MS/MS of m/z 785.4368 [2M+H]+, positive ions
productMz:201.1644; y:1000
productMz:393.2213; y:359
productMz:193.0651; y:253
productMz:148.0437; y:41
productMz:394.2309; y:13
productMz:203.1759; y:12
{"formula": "C21H32N2O3S", "groups": "amide, sulfone, tertiary amine, benzene ring", "smiles": "CC(C)(C)c1ccc(C2(NC(=O)CN3CCS(=O)(=O)CC3)CCCC2)cc1", "instrument": "Bruker timsTOF Pro 2", "collision_energy": "stepped 20/40/60 eV", "ccs": "279.9"}
